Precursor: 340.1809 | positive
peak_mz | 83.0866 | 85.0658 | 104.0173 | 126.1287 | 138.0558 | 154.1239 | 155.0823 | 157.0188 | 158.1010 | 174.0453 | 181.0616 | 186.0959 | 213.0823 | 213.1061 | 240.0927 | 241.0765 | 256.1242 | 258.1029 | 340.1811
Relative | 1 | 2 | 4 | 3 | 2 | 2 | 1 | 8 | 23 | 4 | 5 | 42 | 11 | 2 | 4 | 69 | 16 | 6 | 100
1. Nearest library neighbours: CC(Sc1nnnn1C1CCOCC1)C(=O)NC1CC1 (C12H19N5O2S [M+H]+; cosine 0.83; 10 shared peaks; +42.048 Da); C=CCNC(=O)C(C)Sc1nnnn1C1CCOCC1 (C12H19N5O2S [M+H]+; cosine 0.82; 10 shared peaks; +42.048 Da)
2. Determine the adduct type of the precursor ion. [M+H]+
3. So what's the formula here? C15H25N5O2S
4. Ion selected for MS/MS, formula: C15H26N5O2S+
5. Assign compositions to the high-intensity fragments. 258.1029 C9H16N5O2S+; 256.1242 C10H18N5OS+; 241.0765 C9H13N4O2S+; 213.0823 C8H13N4OS+; 186.0959 C9H16NOS+; 158.1010 C8H16NS+; 157.0188 C4H5N4OS+; 104.0173 C3H6NOS+
6. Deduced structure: CC(Sc1nnnn1C1CCOCC1)C(=O)NC1CCCCC1
7. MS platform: Bruker timsTOF Pro 2
8. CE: 20 eV
9. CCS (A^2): 185.7
